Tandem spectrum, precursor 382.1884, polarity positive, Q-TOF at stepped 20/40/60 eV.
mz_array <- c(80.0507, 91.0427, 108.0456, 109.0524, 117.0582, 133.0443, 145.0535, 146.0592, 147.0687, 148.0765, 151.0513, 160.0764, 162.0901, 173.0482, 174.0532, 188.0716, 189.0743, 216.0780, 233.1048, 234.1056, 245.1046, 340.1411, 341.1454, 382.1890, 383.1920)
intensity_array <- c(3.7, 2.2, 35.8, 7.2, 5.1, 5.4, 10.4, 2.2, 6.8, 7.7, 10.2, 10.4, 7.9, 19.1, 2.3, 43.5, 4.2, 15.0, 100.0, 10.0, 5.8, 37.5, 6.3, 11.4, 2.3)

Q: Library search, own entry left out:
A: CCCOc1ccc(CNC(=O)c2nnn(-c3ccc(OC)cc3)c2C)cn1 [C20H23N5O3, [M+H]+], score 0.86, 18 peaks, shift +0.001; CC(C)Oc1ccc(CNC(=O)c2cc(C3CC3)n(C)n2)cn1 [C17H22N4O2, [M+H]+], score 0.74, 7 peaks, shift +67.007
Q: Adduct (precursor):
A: [M+H]+
Q: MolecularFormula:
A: C20H23N5O3
Q: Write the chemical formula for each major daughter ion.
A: 340.1411 C17H18N5O3+; 233.1048 C11H13N4O2+; 216.0780 C11H10N3O2+; 151.0513 C7H7N2O2+; 108.0456 C6H6NO+
Q: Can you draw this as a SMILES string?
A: COc1ccc(-n2nnc(C(=O)NCc3ccc(OC(C)C)nc3)c2C)cc1
